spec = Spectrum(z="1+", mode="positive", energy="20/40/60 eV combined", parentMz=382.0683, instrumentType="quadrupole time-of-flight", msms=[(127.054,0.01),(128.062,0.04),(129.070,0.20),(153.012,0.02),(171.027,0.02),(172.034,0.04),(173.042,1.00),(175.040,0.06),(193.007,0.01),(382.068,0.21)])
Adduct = [M+H]+
Candidate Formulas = C19H15N3O2S2 (+1.2 ppm), C11H11N9O5S (+1.7 ppm), C12H18ClFN5O2PS (+4.9 ppm), C12H15F3N5O2PS (-6.8 ppm), C18H14F3NO3S (-9.5 ppm); 166 CHNOPSFCl formulas within 10 ppm
Formula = C19H15N3O2S2
Precursor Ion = C19H16N3O2S2+
Name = 2-{4-oxo-3H,4H-thieno[3,2-d]pyrimidin-3-yl}-N-[phenyl(thiophen-2-yl)methyl]acetamide
Smiles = O=C(Cn1cnc2ccsc2c1=O)NC(c1ccccc1)c1cccs1
